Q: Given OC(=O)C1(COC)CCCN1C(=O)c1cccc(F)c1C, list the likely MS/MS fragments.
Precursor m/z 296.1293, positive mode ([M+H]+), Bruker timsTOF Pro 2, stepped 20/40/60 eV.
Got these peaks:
strong (>30%): 109.0452 [C7H6F+] 137.0403 [C8H6FO+]
medium (5-30%): 83.0292 114.0917 [C6H12NO+] 250.1247 [C14H17FNO2+] 264.1037 [C14H15FNO3+]
CCS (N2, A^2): 159.8
